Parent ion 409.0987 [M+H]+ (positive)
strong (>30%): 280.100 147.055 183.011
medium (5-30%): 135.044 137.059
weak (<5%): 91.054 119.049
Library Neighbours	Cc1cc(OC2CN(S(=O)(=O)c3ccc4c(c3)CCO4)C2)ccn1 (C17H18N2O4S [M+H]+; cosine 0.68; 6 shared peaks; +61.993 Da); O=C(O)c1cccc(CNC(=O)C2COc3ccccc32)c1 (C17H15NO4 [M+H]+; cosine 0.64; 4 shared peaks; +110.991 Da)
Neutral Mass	408.0911
Formula	C19H21ClN2O4S
Precursor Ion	C19H22ClN2O4S+
Fragments	280.100 C14H18NO3S+; 183.011 C8H7O3S+; 91.054 C7H7+
Diagnostic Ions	91.054 = benzyl/tropylium
Smiles	O=S(=O)(c1ccc2c(c1)CCO2)N1CCC(COc2ccncc2Cl)CC1
Instrument	Orbitrap ID-X
Collision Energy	NCE 15/20/60 merged
